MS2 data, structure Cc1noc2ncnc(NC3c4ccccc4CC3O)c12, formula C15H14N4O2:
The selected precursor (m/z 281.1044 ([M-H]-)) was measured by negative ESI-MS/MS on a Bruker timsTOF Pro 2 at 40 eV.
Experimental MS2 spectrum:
<mz_values>263.0929 251.0934 237.0778 236.0830 195.0924 195.0561 179.0608 161.0464 149.0470 148.0389 147.0312 142.0664 135.0315 122.0363 121.0414 109.0271 106.0406 95.0245 94.0402 91.0294</mz_values>
<intensity_values>8 8 7 5 3 3 4 17 100 93 12 3 3 22 5 6 46 4 4 4</intensity_values>
<assignment>"C15H11N4O-" "C14H11N4O-" "C13H9N4O-" "C14H10N3O-" "" "" "" "C7H5N4O-" "C6H5N4O-" "" "C6H3N4O-" "" "C5H3N4O-" "C5H4N3O-" "" "" "C5H4N3-" "" "C4H4N3-" ""</assignment>
